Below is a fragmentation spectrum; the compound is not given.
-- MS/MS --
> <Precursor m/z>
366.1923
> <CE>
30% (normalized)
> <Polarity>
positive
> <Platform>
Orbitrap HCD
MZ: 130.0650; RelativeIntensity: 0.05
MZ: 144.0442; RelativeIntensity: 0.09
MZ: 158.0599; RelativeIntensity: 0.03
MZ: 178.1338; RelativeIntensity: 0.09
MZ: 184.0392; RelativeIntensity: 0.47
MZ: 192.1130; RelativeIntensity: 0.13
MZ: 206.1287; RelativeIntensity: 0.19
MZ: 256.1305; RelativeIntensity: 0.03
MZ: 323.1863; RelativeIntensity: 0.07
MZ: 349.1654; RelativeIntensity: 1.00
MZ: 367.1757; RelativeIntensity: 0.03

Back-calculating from [M+H]+, 366.1923 - 1.0073 yields a neutral mass of 365.1850 Da.
With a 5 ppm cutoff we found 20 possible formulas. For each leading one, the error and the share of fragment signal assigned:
C20H23N5O2 -0.4 ppm, 97%
C11H25FN9O2P -0.7 ppm, 91%
C12H25ClFN9O -1.2 ppm, 74%
Most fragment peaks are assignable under C20H23N5O2, so it is kept (-0.4 ppm, RDBE 12).
Which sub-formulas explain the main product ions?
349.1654 C20H21N4O2+, loss of ammonia (H3N)
206.1287 C11H16N3O+, loss of C9H8N2O
192.1130 C10H14N3O+, loss of C10H10N2O
184.0392 C11H6NO2+, loss of C9H18N4
144.0442 C9H6NO+, loss of C11H18N4O
Interpreted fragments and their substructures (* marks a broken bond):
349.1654 *C(=O)c1cn(CC(=O)N2CCCC(c3cc(C)[nH]n3)C2)c2ccccc12
206.1287 *CC(=O)N1CCCC(c2cc(C)[nH]n2)C1
192.1130 *C(=O)N1CCCC(c2cc(C)[nH]n2)C1
184.0392 *C(=O)Cn1cc(C(*)=O)c2ccccc21
The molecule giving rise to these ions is Cc1cc(C2CCCN(C(=O)Cn3cc(C(N)=O)c4ccccc43)C2)n[nH]1 (C20H23N5O2).
Remember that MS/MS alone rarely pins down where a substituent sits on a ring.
